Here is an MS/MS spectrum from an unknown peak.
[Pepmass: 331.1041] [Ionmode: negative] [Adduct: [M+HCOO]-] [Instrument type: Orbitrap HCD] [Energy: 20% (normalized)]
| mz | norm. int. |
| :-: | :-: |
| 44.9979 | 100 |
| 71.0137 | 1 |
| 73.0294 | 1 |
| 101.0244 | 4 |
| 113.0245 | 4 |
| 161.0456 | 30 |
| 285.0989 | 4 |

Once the [M+HCOO]- adduct is accounted for, M = 331.1041 - 44.9982 = 286.1059 Da.
The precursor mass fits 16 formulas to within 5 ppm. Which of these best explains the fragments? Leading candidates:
C9H15ClN8O +0.6 ppm, 100%
C8H15N8O2P +1.2 ppm, 100%
C13H18O7 +2.3 ppm, 100%
C14H14N4O3 -2.4 ppm, 100%
Result: C13H18O7 (+2.3 ppm, RDBE 5). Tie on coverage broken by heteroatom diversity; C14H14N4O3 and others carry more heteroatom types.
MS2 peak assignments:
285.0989 C13H17O7-, loss of formic acid from the adduct (CH2O2)
161.0456 C6H9O5-, loss of C8H10O4
113.0245 C5H5O3-, loss of C9H14O6; hexuronic-acid or hexose ring fragment
101.0244 C4H5O3-, loss of C10H14O6
44.9979 CHO2-, loss of C13H18O7
Fragments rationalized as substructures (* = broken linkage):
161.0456 *C1OC(CO)C(O)C(O)C1O
101.0244 *C(O)C(O)C(*)CO
Assigned: Methylarbutin / C13H18O7 / COc1ccc(OC2OC(CO)C(O)C(O)C2O)cc1
How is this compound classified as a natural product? Shikimates and Phenylpropanoids / Phenylpropanoids (C6-C3)
From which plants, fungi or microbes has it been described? Arctostaphylos uva-ursi
